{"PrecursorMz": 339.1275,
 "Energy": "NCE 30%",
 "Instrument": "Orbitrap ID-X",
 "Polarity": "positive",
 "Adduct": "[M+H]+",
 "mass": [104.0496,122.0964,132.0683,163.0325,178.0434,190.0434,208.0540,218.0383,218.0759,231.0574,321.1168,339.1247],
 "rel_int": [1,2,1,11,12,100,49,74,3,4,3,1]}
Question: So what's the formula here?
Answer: C18H18N4OS
Question: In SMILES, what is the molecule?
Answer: CCc1cccc(NC(=O)CSc2ncnn2-c2ccccc2)c1
Question: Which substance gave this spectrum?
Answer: N-(3-ethylphenyl)-2-[(1-phenyl-1H-1,2,4-triazol-5-yl)sulfanyl]acetamide
